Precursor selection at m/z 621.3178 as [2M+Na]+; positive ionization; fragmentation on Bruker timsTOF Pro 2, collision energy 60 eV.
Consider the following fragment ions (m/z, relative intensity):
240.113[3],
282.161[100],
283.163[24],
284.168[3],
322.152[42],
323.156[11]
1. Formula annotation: C17H21N3O2
2. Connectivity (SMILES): Cc1cc(C(=O)N2CCCc3cccc(O)c32)nn1C(C)C
